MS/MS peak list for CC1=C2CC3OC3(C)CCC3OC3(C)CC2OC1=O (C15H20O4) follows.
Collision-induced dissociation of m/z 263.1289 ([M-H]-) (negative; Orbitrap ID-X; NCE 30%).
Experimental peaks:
151.1127 (9), 177.1281 (8), 191.1436 (7), 201.1277 (16), 219.1381 (100), 263.1273 (15)
